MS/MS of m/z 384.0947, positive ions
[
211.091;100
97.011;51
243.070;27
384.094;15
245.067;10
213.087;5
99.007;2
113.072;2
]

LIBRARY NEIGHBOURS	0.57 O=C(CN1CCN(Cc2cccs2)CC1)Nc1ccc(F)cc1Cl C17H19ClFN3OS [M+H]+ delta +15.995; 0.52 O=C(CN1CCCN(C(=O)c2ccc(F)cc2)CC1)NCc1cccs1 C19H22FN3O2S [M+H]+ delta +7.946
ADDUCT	[M+H]+
FORMULA	C17H19ClFN3O2S
PRECURSOR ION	C17H20ClFN3O2S+
FRAGMENTS	243.070 C11H13ClFN2O+; 97.011 C5H5S+
RDBE	9
SMILES	CCN(CC(=O)NCc1cccs1)CC(=O)Nc1cc(Cl)ccc1F
INSTRUMENT	Bruker timsTOF Pro 2
COLLISION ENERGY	20 eV
CCS	194.3
